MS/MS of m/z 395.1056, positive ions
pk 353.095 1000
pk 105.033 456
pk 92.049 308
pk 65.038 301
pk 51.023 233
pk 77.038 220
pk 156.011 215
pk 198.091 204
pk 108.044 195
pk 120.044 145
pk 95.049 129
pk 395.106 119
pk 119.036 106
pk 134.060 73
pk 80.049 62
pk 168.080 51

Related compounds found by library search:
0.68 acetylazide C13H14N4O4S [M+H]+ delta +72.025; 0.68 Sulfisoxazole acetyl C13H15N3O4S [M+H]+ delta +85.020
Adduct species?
[M+H]+
Candidate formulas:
C14H28Cl2O6S (-0.1 ppm), C13H19F5N2O4S (-0.6 ppm), C12H22Cl2F2N4O4 (-0.7 ppm), C21H18N2O4S (-1.0 ppm), C22H14N6S (-4.4 ppm); 96 CHNOPSFCl formulas within 5 ppm
Suggest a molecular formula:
C21H18N2O4S
What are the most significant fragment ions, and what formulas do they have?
353.095 C19H17N2O3S+, 198.091 C13H12NO+, 156.011 C6H6NO2S+, 120.044 C7H6NO+, 119.036 C7H5NO+, 105.033 C7H5O+, 92.049 C6H6N+, 77.038 C6H5+
Proposed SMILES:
CC(=O)Nc1ccc(S(=O)(=O)Nc2ccc(C(=O)c3ccccc3)cc2)cc1
MS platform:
Orbitrap ID-X, MSn scans merged into one pseudo-MS2
Collision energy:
merged NCE 20/30/40/60
